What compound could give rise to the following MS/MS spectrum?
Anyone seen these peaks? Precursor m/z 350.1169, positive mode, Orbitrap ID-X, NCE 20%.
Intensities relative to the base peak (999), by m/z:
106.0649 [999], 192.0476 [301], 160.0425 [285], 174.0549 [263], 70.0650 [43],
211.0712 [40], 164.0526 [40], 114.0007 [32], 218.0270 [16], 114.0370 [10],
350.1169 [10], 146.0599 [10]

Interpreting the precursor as [M+H]+ gives M = 350.1169 - 1.0073, i.e. 349.1096 Da.
Candidates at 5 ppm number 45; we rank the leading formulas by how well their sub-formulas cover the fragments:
C16H19N3O4S 0.0 ppm, 100%
C10H20N7O3PS +2.9 ppm, 98%
C13H20FN3O5S -3.3 ppm, 86%
C11H20ClN7O2S +2.4 ppm, 84%
Looks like C16H19N3O4S is the answer: fragments fit, 0.0 ppm, RDBE 9.
Key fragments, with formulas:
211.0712 C9H11N2O4+, loss of C7H9NS
192.0476 C10H10NOS+, loss of C6H10N2O3
174.0549 C10H8NO2+, loss of C6H12N2O2S
160.0425 C6H10NO2S+, loss of C10H10N2O2
114.0007 C4H4NOS+, loss of C12H16N2O3
106.0649 C7H8N+, loss of C9H12N2O4S
70.0650 C4H8N+, loss of C12H12N2O4S
Putative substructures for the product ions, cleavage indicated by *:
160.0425 *C1SC(C)(C)C(C(=O)O)N1*
106.0649 *C(N)c1ccccc1
Natural-product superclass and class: Amino acids and Peptides / β-lactams / Penicillins
Identification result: Ampicillin (C16H19N3O4S) with SMILES CC1(C)SC2C(NC(=O)C(N)c3ccccc3)C(=O)N2C1C(=O)O.
